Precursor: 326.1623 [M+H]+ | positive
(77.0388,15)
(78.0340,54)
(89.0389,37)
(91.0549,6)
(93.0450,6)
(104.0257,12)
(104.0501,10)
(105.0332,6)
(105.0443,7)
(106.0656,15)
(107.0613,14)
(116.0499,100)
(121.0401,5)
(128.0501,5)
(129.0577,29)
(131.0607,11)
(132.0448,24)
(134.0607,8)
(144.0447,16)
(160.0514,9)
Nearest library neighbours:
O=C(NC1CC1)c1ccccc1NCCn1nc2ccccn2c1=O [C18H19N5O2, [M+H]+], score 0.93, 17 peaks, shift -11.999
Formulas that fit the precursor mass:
C17H19N5O2 (+3.5 ppm), C13H24FNO7 (+4.1 ppm), C12H25FN3O4P (-5.1 ppm), C9H23N7O4S (+5.5 ppm), C14H29ClNO3P (-7.2 ppm); 29 CHNOPSFCl formulas within 10 ppm
Provide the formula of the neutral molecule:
C17H19N5O2
Major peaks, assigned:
144.0447 C9H6NO+, 132.0448 C8H6NO+, 129.0577 C9H7N+, 116.0499 C8H6N+, 106.0656 C7H8N+, 104.0257 C5H2N3+, 89.0389 C7H5+, 77.0388 C6H5+
Diagnostic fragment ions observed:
77.0388 = phenyl
Proposed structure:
CN(C)C(=O)c1ccccc1NCCn1nc2ccccn2c1=O
Annotated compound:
N,N-dimethyl-2-[(2-{3-oxo-2H,3H-[1,2,4]triazolo[4,3-a]pyridin-2-yl}ethyl)amino]benzamide
MS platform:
Bruker timsTOF Pro 2
Which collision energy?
60 eV
CCS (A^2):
167.4
